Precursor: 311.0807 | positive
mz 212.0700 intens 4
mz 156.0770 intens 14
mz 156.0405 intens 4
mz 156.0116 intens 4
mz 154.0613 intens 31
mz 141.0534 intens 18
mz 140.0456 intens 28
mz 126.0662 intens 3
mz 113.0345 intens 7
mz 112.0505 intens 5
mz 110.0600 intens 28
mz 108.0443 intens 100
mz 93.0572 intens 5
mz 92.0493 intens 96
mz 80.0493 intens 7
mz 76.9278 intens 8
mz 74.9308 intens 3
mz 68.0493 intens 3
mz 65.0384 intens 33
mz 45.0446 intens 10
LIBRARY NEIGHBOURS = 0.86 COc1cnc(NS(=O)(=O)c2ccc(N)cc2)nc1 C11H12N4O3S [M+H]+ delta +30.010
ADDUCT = [M+H]+
NEUTRAL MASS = 310.0736
CANDIDATE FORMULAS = C12H14N4O4S (-0.5 ppm), C10H16FN2O6P (+1.4 ppm), C14H21Cl2FS (+3.0 ppm), C9H12F2N4O6 (+3.0 ppm); 32 CHNOPSFCl formulas within 5 ppm
FORMULA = C12H14N4O4S
CLASS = Benzene and substituted derivatives / Benzenesulfonamides
SMILES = COc1ncnc(NS(=O)(=O)c2ccc(N)cc2)c1OC
NAME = Sulfadoxine
INSTRUMENT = Orbitrap ID-X
COLLISION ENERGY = NCE 60
